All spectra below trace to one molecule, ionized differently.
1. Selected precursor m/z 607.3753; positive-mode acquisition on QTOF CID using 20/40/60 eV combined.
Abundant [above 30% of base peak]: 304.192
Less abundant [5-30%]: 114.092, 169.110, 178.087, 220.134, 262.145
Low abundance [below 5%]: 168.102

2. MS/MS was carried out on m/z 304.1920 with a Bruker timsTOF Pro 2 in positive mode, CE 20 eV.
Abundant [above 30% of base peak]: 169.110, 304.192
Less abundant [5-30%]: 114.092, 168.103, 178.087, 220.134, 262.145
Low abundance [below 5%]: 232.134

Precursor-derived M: 303.1840 from 607.3753 as [2M+H]+, 303.1847 from 304.1920 as [M+H]+.
- Give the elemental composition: C18H25NO3
- Base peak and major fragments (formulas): from the [M+H]+ precursor, 262.145 C15H20NO3+, 220.134 C13H18NO2+, 178.087 C10H12NO2+, 169.110 C9H15NO2+, 114.092 C6H12NO+
- Resolved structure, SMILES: CC(C)c1ccc(OC2CCN(C3CCOCC3)C2=O)cc1
